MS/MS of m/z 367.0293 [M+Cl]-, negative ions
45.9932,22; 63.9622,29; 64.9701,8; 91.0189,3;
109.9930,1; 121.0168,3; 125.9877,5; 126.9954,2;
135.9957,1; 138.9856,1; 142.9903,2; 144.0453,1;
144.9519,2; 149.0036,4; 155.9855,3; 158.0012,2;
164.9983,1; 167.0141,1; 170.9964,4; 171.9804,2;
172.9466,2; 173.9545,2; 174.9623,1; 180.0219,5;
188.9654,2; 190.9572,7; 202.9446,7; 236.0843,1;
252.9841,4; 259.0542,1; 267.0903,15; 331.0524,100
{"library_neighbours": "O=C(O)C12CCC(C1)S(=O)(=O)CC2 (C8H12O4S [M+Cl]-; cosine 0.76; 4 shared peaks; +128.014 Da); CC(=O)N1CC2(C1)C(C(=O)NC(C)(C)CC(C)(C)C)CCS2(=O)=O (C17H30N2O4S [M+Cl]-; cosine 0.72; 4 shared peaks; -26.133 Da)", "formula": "C13H17ClN2O4S", "fragments": "331.0524 C13H16ClN2O4S-; 252.9841 C10H6ClN2O2S-; 155.9855 C6H3ClNO2-; 64.9701 HO2S-; 63.9622 O2S-; 45.9932 NO2-", "groups": "nitro; sulfonamide; benzene ring; aryl chloride", "name": "4-chloro-N-(4-methylcyclohexyl)-3-nitrobenzenesulfonamide", "smiles": "C1(NS(=O)(=O)c2ccc(Cl)c([N+](=O)[O-])c2)CCC(C)CC1", "instrument": "Orbitrap ID-X, MSn scans merged into one pseudo-MS2", "collision_energy": "NCE 15/20/40/60 merged"}
